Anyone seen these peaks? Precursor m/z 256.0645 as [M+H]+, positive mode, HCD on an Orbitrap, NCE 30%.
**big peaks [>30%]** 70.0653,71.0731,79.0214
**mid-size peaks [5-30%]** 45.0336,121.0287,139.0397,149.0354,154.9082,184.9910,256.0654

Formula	C11H13NO4S
Smiles	O=C(O)c1cccc(S(=O)(=O)N2CCCC2)c1
